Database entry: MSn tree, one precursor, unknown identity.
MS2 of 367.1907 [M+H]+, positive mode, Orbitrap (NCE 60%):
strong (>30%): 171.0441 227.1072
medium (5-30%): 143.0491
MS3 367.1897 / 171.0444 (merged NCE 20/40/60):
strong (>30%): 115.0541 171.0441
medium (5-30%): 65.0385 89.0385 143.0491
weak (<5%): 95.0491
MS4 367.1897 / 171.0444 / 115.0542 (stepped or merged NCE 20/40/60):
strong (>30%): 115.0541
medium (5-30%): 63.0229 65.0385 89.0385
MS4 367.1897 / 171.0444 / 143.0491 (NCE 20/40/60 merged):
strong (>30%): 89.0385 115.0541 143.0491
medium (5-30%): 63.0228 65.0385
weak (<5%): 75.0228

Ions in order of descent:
C23H27O4+, minus C12H20O2 gives C11H7O2+, minus C2O2 gives C9H7+
C23H27O4+, minus C12H20O2 gives C11H7O2+, minus CO gives C10H7O+
Which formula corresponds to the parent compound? C23H26O4
How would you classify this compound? Benzopyrans / 1-benzopyrans
What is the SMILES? CC1(C)CC(=O)C(C2C3=C(CC(C)(C)CC3=O)Oc3ccccc32)C(=O)C1
